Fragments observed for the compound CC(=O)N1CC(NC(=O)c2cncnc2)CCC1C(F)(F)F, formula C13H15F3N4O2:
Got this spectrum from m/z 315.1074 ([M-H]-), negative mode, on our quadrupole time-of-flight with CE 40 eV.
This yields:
intense: 79.029. moderate: 68.995, 120.027, 122.036, 173.056, 273.096, 315.110. faint: 133.052, 135.046, 148.041, 148.052, 168.058, 197.047, 228.078, 233.086, 255.089.
